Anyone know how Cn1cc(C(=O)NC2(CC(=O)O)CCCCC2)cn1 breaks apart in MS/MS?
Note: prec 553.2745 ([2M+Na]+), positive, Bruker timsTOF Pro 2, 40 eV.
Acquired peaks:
abundant, >30% | 288.131
less abundant, 5-30% | 162.088	148.050
low abundance, <5% | 130.038
Collision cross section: 234.6
